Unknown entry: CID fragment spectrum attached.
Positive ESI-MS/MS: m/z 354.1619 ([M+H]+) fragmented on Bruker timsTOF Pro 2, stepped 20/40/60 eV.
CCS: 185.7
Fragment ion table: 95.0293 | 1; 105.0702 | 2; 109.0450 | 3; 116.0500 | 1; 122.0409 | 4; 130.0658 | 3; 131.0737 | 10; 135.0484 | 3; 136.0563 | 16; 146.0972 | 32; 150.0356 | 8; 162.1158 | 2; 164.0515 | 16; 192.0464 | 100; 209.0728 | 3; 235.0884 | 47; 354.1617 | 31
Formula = C20H20FN3O2
Smiles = CN1CCN(C(=O)c2cc3c(cc2F)NC(=O)CC3)Cc2ccccc21
Name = 7-fluoro-6-(1-methyl-2,3,4,5-tetrahydro-1H-1,4-benzodiazepine-4-carbonyl)-1,2,3,4-tetrahydroquinolin-2-one
